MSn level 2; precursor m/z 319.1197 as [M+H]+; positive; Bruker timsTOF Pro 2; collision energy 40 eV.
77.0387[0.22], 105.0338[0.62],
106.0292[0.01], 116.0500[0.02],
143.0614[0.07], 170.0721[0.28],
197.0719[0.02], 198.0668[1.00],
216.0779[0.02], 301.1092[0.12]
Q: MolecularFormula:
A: C18H14N4O2
Q: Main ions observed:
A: 301.1092 C18H13N4O+, 198.0668 C11H8N3O+, 170.0721 C10H8N3+, 105.0338 C7H5O+, 77.0387 C6H5+
Q: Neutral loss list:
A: H2O (water) to 301.1092
Q: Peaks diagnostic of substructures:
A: 105.0338 = benzoyl, 77.0387 = phenyl
Q: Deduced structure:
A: O=C(Nc1ccc(NC(=O)c2ccccc2)nc1)c1cccnc1
